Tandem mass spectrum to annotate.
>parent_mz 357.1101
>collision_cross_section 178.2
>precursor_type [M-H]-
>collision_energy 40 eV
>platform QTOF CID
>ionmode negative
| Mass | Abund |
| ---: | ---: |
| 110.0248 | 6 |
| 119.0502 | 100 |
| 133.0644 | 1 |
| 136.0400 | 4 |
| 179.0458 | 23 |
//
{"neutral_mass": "358.1165", "precursor_ion": "C18H17N2O6-", "fragments": "179.0458 C8H7N2O3-, 136.0400 C7H6NO2-, 119.0502 C8H7O-, 110.0248 C5H4NO2-", "formula": "C18H18N2O6", "rdbe": "11", "groups": "carboxylic acid, amide, benzene ring, pyridine", "smiles": "CC(NC(=O)c1ccc2c(n1)OCCO2)c1ccc(OCC(=O)O)cc1"}
